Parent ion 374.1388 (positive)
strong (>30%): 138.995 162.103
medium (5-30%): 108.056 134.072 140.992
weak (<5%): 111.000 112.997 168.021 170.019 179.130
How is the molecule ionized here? [M+H]+. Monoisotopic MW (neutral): 373.1306. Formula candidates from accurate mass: C8H20F5N7O2S (-1.1 ppm), C18H20ClN5O2 (+2.6 ppm), C16H16FN7O3 (+4.4 ppm), C13H20ClF4N5O (+6.1 ppm), C11H16F5N7O2 (+7.9 ppm); 94 CHNOPSFCl formulas within 10 ppm. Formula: C18H20ClN5O2. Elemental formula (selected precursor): C18H21ClN5O2+. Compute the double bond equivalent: 11. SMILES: O=C(CNC(=O)c1ccccc1Cl)NC1CCCN(c2ncccn2)C1. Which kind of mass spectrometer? Bruker timsTOF Pro 2. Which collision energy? 40 eV. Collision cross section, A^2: 178.3.
